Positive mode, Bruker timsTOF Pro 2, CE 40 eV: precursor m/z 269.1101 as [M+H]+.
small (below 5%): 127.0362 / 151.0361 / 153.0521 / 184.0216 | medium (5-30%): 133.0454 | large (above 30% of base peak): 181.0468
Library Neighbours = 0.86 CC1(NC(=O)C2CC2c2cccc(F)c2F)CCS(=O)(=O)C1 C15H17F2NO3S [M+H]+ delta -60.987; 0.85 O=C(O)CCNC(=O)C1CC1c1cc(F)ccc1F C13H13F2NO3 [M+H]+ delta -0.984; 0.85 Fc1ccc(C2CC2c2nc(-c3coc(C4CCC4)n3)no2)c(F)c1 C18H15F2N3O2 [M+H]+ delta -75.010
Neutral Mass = 268.1023
Candidate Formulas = C13H14F2N2O2 (+1.8 ppm), C18H17Cl (+3.5 ppm), C8H15ClF2N6 (+5.0 ppm), C10H21ClN2O2S (+6.0 ppm), C6H11F3N8O (+7.6 ppm); 20 CHNOPSFCl formulas within 10 ppm
Formula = C13H14F2N2O2
Precursor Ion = C13H15F2N2O2+
Groups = urea, benzene ring, aryl fluoride
Name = 10-ethyl-4,6-difluoro-9-methyl-8-oxa-10,12-diazatricyclo[7.3.1.0,2,7]trideca-2,4,6-trien-11-one
Smiles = Fc1cc(F)c2c(c1)C1CC(C)(O2)N(CC)C(=O)N1
